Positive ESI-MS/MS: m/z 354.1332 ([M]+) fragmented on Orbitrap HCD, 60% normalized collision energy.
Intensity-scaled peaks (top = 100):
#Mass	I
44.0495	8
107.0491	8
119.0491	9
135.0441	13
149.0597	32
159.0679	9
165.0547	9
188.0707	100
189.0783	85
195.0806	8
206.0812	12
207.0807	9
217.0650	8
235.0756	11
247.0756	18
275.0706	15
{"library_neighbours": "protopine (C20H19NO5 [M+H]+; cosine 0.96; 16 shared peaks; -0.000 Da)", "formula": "C20H20NO5+", "class": "Alkaloids and derivatives / Protoberberine alkaloids and derivatives", "smiles": "C[N+]12CCc3cc4c(cc3C1(O)Cc1ccc3c(c1C2)OCO3)OCO4", "name": "Hydroprotopine"}
